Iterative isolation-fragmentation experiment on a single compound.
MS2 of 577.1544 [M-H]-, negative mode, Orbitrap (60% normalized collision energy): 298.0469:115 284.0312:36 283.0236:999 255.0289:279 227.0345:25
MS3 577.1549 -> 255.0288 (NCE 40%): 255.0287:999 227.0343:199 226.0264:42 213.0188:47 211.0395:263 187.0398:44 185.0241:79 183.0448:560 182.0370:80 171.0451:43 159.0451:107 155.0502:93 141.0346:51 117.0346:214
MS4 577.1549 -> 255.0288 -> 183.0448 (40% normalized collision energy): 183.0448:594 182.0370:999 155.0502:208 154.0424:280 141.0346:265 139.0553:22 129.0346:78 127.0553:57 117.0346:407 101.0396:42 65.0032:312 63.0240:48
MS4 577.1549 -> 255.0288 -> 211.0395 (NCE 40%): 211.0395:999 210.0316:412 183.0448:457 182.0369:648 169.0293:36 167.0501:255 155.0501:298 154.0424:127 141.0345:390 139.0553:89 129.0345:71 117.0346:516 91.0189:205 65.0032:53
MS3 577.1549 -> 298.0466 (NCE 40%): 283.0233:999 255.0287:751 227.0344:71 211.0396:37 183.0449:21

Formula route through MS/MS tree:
C27H29O14- -(C13H22O9)-> C14H7O5- -(CO2)-> C13H7O3-
C27H29O14- -(C11H19O8)-> C16H10O6-
Formula: C27H30O14
Smiles: COc1cc(O)c2c(=O)c(OC3OC(CO)C(O)C3OC3OC(C)C(O)C(O)C3O)c(-c3ccc(O)cc3)oc2c1
